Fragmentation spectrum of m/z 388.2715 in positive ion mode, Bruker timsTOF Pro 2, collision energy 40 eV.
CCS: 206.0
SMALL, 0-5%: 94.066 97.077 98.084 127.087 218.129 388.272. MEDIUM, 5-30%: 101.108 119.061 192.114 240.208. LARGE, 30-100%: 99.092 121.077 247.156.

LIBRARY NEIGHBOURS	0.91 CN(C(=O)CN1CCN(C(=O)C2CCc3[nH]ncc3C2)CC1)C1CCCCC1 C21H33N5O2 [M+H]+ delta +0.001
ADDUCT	[M+H]+
FORMULA	C21H33N5O2
FRAGMENTS	247.156 C13H19N4O+; 121.077 C7H9N2+; 99.092 C5H11N2+
SMILES	CN(C(=O)CN1CCN(C(=O)C2CCc3cn[nH]c3C2)CC1)C1CCCCC1
